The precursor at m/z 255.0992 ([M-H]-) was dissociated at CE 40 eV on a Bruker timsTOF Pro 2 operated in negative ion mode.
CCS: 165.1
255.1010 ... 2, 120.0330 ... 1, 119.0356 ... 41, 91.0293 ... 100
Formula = C12H12N6O
Smiles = N#CC1CCC(NC(=O)c2ccc3[nH]nnc3n2)C1
Name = rac-N-[(1R,3S)-3-cyanocyclopentyl]-1H-[1,2,3]triazolo[4,5-b]pyridine-5-carboxamide
